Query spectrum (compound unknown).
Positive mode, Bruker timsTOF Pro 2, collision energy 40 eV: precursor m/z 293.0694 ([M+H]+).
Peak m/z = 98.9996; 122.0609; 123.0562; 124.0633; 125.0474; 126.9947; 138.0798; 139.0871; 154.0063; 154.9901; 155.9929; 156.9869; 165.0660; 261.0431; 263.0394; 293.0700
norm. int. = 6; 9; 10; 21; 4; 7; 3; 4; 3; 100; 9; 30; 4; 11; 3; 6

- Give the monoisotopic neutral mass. 292.0615
- Major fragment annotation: 261.0431 C13H10ClN2O2+, 154.9901 C7H4ClO2+, 139.0871 C7H11N2O+, 126.9947 C6H4ClO+, 124.0633 C6H8N2O+, 123.0562 C6H7N2O+, 122.0609 C7H8NO+, 98.9996 C5H4Cl+
- Top-ranked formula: C14H13ClN2O3
- Compound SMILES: O(C)c1ccc(NC(=O)c2ccc(O)c(Cl)c2)c(C)n1
- Name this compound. 3-chloro-4-hydroxy-N-(6-methoxy-2-methylpyridin-3-yl)benzamide
